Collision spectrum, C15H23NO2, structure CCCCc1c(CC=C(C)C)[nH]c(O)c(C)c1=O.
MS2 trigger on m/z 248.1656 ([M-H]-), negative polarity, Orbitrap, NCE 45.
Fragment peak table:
m/z 150.0558 (100) C8H8NO2-
m/z 151.0636 (90) C8H9NO2-
m/z 248.1645 (26) C15H22NO2-
m/z 178.0870 (20) C10H12NO2-
m/z 164.0714 (17) C9H10NO2-
m/z 162.0558 (16) C9H8NO2-
m/z 190.0868 (13) C11H12NO2-
m/z 188.1440 (9) C13H18N-
m/z 193.1101 (9) C11H15NO2-
m/z 134.0973 (9) C9H12N-
m/z 204.1750 (7) C14H22N-
m/z 55.0186 (6)
m/z 204.1024 (4) C12H14NO2-
m/z 137.0479 (3) C7H7NO2-
